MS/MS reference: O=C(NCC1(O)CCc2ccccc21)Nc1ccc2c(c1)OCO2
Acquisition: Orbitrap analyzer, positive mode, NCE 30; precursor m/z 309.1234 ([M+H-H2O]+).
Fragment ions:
large (30-100%)	129.0694 [C10H9+] / 146.0959 [C10H12N+]
medium (5-30%)	138.0545 [C7H8NO2+]
small (0-5%)	191.0448 [C9H7N2O3+] / 309.1229 [C18H17N2O3+]
